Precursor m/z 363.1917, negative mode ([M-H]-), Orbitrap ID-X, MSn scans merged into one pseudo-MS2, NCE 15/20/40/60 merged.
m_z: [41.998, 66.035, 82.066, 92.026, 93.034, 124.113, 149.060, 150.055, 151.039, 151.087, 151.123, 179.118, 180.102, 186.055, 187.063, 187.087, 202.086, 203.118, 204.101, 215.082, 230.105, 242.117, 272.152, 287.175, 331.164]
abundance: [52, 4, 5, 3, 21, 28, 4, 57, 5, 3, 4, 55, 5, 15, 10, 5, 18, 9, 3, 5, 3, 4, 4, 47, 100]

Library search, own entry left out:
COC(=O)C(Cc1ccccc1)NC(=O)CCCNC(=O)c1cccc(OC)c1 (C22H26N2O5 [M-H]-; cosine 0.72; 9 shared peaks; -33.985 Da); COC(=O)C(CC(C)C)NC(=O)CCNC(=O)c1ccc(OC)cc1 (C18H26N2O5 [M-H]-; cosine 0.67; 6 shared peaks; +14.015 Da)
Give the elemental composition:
C19H28N2O5
Annotate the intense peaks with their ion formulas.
331.164 C18H23N2O4-, 179.118 C10H15N2O-, 150.055 C8H8NO2-
Structure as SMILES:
COC(=O)C(CC(C)C)NC(=O)CCCNC(=O)c1ccc(OC)cc1
Putative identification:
methyl N-(4-(((4-methoxyphenyl)carbonyl)amino)butanoyl)leucinate
